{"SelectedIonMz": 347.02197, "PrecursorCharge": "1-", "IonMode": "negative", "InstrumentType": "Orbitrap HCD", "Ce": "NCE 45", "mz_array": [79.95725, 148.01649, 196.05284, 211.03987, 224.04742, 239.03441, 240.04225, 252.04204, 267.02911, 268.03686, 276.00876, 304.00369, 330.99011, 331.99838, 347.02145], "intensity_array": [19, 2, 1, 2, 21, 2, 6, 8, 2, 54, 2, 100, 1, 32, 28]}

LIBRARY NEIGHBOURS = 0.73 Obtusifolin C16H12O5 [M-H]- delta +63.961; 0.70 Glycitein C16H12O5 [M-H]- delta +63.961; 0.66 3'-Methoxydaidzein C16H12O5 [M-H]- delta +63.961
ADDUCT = [M-H]-
NEUTRAL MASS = 348.0304
FORMULA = C16H12O7S
FRAGMENTS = 331.99838 C15H8O7S-, 304.00369 C14H8O6S-, 252.04204 C15H8O4-, 224.04742 C14H8O3-, 79.95725 O3S-
GROUPS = phenol; methoxy; sulfonic acid; benzene ring
SMILES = COc1ccc(-c2coc3cc(O)ccc3c2=O)cc1S(=O)(=O)O
